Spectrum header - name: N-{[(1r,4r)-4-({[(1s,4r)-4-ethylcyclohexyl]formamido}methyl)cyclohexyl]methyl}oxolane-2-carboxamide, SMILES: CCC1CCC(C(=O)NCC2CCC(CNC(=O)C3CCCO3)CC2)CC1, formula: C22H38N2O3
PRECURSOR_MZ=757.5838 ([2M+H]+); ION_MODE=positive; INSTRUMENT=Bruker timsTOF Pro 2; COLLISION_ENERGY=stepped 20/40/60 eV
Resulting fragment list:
major, above 30% of base peak:
241.1916 [C13H25N2O2+]	379.2954 [C22H39N2O3+]
moderate, 5-30%:
111.1168 [C8H15+]	224.1653 [C13H22NO2+]
minor, below 5%:
281.2595 [C17H33N2O+]
CCS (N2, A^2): 287.8
